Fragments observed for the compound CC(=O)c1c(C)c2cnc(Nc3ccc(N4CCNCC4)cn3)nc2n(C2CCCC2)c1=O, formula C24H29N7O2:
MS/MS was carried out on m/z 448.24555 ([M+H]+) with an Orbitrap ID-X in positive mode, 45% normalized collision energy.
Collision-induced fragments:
```text
380.18256; 100 C19H22N7O2+
298.12936; 10
83.05979; 9 C4H7N2+
162.10188; 8 C9H12N3+
337.14011; 8 C17H17N6O2+
362.17133; 7 C19H20N7O+
323.12494; 5 C16H15N6O2+
325.14002; 4
```
